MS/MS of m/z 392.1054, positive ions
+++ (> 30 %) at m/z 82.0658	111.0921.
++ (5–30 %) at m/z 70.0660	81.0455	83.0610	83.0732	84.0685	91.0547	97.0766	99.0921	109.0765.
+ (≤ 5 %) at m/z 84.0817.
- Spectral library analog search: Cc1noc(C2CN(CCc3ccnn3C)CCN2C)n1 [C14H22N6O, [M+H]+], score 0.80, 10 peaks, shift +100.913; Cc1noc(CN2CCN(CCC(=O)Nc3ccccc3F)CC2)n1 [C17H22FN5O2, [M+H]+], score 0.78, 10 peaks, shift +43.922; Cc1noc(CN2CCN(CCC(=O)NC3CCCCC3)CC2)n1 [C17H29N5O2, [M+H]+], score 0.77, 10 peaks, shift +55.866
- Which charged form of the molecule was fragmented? [M+H]+
- Candidate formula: C15H22ClN3O5S
- Canonical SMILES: CN(C)S(=O)(=O)N1CCN(CCOc2ccc(C(=O)O)cc2Cl)CC1
- Compound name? 3-chloro-4-{2-[4-(dimethylsulfamoyl)piperazin-1-yl]ethoxy}benzoic acid
- Instrument: Bruker timsTOF Pro 2
- Collision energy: 60 eV
- CCS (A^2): 190.7
